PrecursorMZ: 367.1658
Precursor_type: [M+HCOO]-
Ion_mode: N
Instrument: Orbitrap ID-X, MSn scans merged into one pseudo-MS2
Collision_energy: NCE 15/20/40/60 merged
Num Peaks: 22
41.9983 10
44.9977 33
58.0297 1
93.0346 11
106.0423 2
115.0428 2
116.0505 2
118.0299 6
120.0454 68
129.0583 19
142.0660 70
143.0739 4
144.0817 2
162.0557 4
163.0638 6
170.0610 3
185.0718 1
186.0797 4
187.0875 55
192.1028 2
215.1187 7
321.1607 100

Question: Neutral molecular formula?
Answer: C20H22N2O2
Question: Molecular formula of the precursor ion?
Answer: C21H23N2O4-
Question: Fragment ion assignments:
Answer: 321.1607 C20H21N2O2-, 142.0660 C10H8N-, 120.0454 C7H6NO-
Question: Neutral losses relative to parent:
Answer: CH2O2 (formic acid from the adduct) to 321.1607
Question: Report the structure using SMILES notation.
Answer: CCOc1ccc(CNC(=O)CCc2cccc3[nH]ccc23)cc1
Question: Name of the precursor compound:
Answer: N-[(4-ETHOXYPHENYL)METHYL]-3-(1H-INDOL-4-YL)PROPANAMIDE
